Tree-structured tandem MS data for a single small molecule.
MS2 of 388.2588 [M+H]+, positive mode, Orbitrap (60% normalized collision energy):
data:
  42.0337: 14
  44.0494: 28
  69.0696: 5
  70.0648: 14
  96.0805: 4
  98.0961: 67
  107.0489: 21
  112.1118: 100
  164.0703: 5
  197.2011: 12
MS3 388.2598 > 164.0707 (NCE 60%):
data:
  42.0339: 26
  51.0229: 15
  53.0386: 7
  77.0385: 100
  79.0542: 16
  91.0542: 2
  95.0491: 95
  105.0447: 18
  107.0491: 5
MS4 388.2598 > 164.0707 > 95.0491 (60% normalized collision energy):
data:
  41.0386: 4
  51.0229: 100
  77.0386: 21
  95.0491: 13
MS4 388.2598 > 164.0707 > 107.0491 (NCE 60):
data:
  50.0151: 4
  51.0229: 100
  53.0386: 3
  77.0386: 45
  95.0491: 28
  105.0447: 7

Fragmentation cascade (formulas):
C22H34N3O3+ -(C13H24N2O)-> C9H10NO2+ -(C3H3NO)-> C6H7O+
C22H34N3O3+ -(C13H24N2O)-> C9H10NO2+ -(C2H3NO)-> C7H7O+
{"formula": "C22H33N3O3", "smiles": "CC1CCN(CC2CCCN(C(=O)CNC(=O)COc3ccccc3)C2)CC1"}
